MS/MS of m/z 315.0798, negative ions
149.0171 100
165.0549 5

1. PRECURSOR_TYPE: [M-H]-
2. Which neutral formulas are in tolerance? C11H17ClN6OS (-0.7 ppm), C12H20F3O2PS (-0.9 ppm), C16H16N2O3S (-3.4 ppm), C9H21N2O6PS (+4.1 ppm), C13H18Cl2N4O (+4.1 ppm); 32 CHNOPSFCl formulas within 5 ppm
3. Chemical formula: C16H16N2O3S
4. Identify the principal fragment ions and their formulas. 165.0549 C9H9O3-
5. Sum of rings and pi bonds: 10
6. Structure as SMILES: CC1=CCC(C(=O)O)C(C(=O)Nc2nc3ccccc3s2)C1
7. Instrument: Orbitrap ID-X
8. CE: 20% (normalized)
